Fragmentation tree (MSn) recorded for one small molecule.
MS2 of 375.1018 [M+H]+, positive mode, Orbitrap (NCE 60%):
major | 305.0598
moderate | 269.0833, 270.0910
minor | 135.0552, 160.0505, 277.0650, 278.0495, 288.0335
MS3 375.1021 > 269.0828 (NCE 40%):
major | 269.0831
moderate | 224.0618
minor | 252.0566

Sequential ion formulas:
C18H17ClFN4O2+ -(C4H7ClO)-> C14H10FN4O+
{"formula": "C18H16ClFN4O2", "smiles": "Nc1cc2c(Nc3ccc(F)c(Cl)c3)ncnc2cc1OC1CCOC1"}
